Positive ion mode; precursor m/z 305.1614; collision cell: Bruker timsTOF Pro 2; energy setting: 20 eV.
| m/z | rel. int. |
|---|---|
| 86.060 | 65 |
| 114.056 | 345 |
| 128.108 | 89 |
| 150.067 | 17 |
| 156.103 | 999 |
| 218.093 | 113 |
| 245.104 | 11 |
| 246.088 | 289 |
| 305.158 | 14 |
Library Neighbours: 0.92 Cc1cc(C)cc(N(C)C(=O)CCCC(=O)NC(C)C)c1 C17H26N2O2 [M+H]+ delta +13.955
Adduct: [M+H]+
Formula: C15H20N4O3
Rdbe: 8
Smiles: Cc1noc2ncc(NC(=O)CCCC(=O)NC(C)C)cc12
